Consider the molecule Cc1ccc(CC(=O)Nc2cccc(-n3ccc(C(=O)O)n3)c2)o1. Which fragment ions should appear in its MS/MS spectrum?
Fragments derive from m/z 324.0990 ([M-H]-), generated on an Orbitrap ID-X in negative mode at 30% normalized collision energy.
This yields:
strong (>30%): 184.0519 158.0727 280.1096
medium (5-30%): 121.0299
weak (<5%): 133.0412 95.0505 93.0348 50.0036
